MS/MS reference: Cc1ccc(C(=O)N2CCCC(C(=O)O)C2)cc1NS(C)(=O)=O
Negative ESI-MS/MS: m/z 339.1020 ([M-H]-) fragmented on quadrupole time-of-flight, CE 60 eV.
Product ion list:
big peaks (above 30% of base peak)	63.9628 [O2S-] 76.9698 [CHO2S-] 78.9857 [CH3O2S-] 161.0721 [C9H9N2O-]
mid-size peaks (5-30%)	105.0580 [C7H7N-] 106.0659 [C7H8N-] 149.0744 217.1340 [C13H17N2O-]
small peaks (below 5%)	104.0490 [C7H6N-] 149.0708 [C8H9N2O-] 215.1176 [C13H15N2O-] 216.1263
Collision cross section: 174.8
